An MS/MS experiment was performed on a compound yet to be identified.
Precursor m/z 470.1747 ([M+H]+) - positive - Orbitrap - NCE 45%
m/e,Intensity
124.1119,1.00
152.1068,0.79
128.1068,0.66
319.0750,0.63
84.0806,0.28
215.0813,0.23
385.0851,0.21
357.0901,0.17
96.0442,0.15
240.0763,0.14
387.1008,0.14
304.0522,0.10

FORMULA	C24H25ClFN5O2
NAME	Dacomitinib
SMILES	COc1cc2ncnc(Nc3ccc(F)c(Cl)c3)c2cc1NC(=O)C=CCN1CCCCC1
